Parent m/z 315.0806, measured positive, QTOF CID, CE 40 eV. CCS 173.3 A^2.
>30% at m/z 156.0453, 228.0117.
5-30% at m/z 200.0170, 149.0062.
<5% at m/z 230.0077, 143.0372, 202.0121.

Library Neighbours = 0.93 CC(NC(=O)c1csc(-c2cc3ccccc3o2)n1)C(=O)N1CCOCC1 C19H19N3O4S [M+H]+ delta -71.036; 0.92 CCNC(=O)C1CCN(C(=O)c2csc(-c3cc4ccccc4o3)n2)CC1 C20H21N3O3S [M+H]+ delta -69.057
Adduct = [M+H]+
Formula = C16H14N2O3S
Fragments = 228.0117 C12H6NO2S+, 200.0170 C11H6NOS+
Neutral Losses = C4H9NO (morpholine) to 228.0117
Smiles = O=C(c1csc(-c2cc3ccccc3o2)n1)N1CCOCC1
